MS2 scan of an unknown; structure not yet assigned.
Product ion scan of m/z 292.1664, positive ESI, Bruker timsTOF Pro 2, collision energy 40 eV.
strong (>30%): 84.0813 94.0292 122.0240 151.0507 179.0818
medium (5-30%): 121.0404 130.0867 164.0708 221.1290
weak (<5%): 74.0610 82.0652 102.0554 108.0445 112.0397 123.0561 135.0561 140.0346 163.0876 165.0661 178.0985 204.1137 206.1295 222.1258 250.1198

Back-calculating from [M+H]+, 292.1664 - 1.0073 yields a neutral mass of 291.1591 Da.
At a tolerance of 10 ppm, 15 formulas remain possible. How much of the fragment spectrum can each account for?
C8H21N9OS +0.5 ppm, 66%
C15H21N3O3 +2.9 ppm, 100%
C10H22ClN7O +5.8 ppm, 78%
C8H18FN9O2 +8.2 ppm, 53%
Chosen: C15H21N3O3. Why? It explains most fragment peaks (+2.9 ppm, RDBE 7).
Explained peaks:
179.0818 C9H11N2O2+, loss of C6H11NO
151.0507 C7H7N2O2+, loss of C8H15NO
122.0240 C6H4NO2+, loss of C9H18N2O
94.0292 C5H4NO+, loss of C10H18N2O2
84.0813 C5H10N+, loss of C10H12N2O3
Substructures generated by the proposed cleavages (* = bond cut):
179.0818 *N(*)C(=O)c1ccc(OC(C)C)cn1
122.0240 *Oc1ccc(C(*)=O)nc1
94.0292 *Oc1ccc(*)nc1
Final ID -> CC(C)Oc1ccc(C(=O)N2CCCNC(=O)C2C)nc1 | C15H21N3O3
